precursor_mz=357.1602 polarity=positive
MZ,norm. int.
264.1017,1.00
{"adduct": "[M+H]+", "neutral_mass": "356.1525", "formula": "C23H20N2O2", "name": "2-(2-methyl-2,3-dihydro-1-benzofuran-5-yl)-3-phenyl-2,3-dihydro-4(1H)-quinazolinone", "smiles": "CC1Cc2cc(C3Nc4ccccc4C(=O)N3c3ccccc3)ccc2O1", "instrument": "Orbitrap ID-X", "collision_energy": "30% (normalized)"}
